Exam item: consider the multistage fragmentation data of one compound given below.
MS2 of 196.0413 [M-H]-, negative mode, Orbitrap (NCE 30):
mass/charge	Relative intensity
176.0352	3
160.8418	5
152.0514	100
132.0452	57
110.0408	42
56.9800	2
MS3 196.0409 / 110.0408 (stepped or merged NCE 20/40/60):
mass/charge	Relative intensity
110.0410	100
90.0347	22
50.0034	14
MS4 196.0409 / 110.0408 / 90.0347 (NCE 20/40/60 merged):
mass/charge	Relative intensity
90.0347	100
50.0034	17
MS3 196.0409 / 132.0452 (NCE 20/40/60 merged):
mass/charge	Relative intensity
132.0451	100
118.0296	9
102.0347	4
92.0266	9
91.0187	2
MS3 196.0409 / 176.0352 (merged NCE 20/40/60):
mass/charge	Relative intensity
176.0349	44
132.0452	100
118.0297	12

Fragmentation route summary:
C9H7FNO3-, minus C3H2O3 gives C6H5FN-, minus FH gives C6H4N-
C9H7FNO3-, minus CHFO2 gives C8H6NO-
C9H7FNO3-, minus FH gives C9H6NO3-
formula	C9H8FNO3
name	3-acetamido-4-fluorobenzoic acid
smiles	C(=O)(O)c1ccc(F)c(NC(C)=O)c1
